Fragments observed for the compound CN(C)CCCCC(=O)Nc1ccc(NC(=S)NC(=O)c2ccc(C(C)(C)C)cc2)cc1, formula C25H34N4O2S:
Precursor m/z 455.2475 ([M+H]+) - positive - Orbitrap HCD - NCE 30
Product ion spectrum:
278.1331,1.00
233.0749,0.30
236.1764,0.14
128.1070,0.09
191.1181,0.04
